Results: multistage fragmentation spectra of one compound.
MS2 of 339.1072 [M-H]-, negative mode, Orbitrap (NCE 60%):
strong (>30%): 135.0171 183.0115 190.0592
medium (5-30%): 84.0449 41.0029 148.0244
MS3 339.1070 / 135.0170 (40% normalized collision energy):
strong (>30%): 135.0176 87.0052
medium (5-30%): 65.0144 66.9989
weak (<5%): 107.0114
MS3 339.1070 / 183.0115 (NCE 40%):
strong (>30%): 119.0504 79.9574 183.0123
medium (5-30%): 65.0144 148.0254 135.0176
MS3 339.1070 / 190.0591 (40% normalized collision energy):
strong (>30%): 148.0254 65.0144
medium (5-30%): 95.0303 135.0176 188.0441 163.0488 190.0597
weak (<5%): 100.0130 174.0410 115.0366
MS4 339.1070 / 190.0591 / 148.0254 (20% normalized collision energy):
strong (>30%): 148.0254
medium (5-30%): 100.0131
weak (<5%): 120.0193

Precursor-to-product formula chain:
C15H14F3N4O2-, minus C11H12N2O2 gives C4H2F3N2-
C15H14F3N4O2-, minus C8H7NO2 gives C7H7F3N3-, minus C2H4N gives C5H3F3N2-
Q: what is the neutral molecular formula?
C15H15F3N4O2
Elucidated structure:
O=C(CCc1ccc(=O)[nH]c1)N1CCn2nc(C(F)(F)F)cc2C1
